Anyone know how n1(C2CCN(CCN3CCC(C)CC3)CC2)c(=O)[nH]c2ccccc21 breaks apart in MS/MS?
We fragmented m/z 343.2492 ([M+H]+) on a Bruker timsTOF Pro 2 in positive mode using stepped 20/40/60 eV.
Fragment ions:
84.0812 <5>[C5H10N+]  126.1284 <74>[C8H16N+]  173.0717 <17>[C10H9N2O+]
187.0876 <6>[C11H11N2O+]  201.1031 <14>[C12H13N2O+]  244.1454 <45>[C14H18N3O+]
343.2509 <100>[C20H31N4O+]
